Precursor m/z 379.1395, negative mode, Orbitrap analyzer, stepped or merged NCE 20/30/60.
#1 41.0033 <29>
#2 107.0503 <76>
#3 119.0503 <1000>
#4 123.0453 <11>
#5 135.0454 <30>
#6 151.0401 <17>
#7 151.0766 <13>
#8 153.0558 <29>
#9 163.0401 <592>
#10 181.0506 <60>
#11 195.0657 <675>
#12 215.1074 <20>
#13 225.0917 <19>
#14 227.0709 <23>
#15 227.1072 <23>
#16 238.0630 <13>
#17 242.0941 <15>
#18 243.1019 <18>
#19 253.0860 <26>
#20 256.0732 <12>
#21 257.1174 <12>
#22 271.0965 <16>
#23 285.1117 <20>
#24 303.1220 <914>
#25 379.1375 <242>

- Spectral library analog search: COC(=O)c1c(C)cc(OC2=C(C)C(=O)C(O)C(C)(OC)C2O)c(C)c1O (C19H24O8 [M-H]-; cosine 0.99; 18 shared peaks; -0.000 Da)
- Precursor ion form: [M-H]-
- Formulas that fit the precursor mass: C11H19F3N10S (+0.2 ppm), C19H24O8 (-0.9 ppm), C16H30ClN2O2PS (+3.6 ppm); 55 CHNOPSFCl formulas within 5 ppm
- Which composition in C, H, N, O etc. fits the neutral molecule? C19H24O8
- Annotated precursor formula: C19H23O8-
- What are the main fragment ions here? 195.0657 C10H11O4-; 163.0401 C9H7O3-; 119.0503 C8H7O-
- What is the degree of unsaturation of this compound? 8
- To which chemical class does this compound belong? Benzene and substituted derivatives / Benzoic acids and derivatives
- Functional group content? ester, ketone, phenol, alcohol, methoxy, benzene ring
- Molecular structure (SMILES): COC(=O)c1c(C)cc(O)c(C)c1OC1C(=O)C(C)=C(O)C(O)C1(C)OC
- Exam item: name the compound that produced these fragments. methyl 2-(4,5-dihydroxy-6-methoxy-3,6-dimethyl-2-oxocyclohex-3-en-1-yl)oxy-4-hydroxy-3,6-dimethylbenzoate
- Taxa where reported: Penicillium roseopurpureum
